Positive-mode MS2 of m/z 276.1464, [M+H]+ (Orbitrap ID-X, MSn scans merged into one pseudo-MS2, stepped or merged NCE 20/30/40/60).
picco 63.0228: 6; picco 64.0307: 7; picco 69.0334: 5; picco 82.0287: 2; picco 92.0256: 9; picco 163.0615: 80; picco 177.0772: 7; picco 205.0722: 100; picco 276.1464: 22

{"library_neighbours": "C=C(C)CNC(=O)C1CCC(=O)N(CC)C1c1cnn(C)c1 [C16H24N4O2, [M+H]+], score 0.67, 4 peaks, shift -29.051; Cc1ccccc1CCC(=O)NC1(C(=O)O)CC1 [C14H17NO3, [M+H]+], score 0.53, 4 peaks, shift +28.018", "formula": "C13H17N5O2", "smiles": "COc1ccc2nnc(CCC(=O)N3CCCC3)n2n1"}
